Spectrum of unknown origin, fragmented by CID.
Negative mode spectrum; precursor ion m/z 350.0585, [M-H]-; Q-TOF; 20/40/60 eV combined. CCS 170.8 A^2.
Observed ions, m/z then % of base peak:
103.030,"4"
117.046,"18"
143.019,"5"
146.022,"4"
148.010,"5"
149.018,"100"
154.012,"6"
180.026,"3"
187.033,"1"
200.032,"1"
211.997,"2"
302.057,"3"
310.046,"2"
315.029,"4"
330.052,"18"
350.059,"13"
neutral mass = 351.0653
precursor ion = C16H11F3N3OS-
fragments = 330.052 C16H10F2N3OS-; 315.029 C15H7F2N3OS-; 302.057 C15H10F2N3S-; 154.012 C7H2F2NO-; 149.018 C7H5N2S-; 148.010 C7H4N2S-; 146.022 C6H3F3N-
formula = C16H12F3N3OS
smiles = c1(F)c(F)ccc(NC(=O)C(C)Sc2ncc3ccccn23)c1F
